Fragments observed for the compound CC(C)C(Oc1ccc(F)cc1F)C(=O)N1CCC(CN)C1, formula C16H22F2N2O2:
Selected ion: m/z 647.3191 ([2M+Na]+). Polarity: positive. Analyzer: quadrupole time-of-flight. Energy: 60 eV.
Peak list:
191.116 100 C9H16N2NaO+
176.106 37 C9H15NNaO+
169.133 17 C9H17N2O+
176.112 9
205.140 9
133.066 7
201.100 6
121.075 6 C5H10N2Na+
169.137 6
166.121 6 C8H17NNaO+
202.104 6 C10H14F2NO+
95.058 5 C3H8N2Na+
171.115 5
Ion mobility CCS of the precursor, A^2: 251.5
